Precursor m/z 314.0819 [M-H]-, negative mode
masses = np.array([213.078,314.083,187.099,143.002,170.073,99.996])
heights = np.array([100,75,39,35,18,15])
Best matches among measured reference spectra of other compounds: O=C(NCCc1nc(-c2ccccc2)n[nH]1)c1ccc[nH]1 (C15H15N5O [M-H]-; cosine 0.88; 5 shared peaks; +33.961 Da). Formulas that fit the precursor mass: C15H14ClN5O (+1.6 ppm), C14H19Cl2N3O (-4.3 ppm), C11H22ClNO5S (-4.9 ppm), C10H16F3N3O3S (+8.7 ppm); 56 CHNOPSFCl formulas within 10 ppm. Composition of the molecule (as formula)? C15H14ClN5O. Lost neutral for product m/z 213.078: C4H4ClN. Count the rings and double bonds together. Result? 11. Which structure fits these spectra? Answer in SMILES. O=C(NCCc1nc(-c2ccccc2)n[nH]1)c1cc(Cl)c[nH]1. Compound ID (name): 4-chloro-N-[2-(3-phenyl-1H-1,2,4-triazol-5-yl)ethyl]-1H-pyrrole-2-carboxamide. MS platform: Bruker timsTOF Pro 2. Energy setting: 20 eV. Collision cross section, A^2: 174.3.
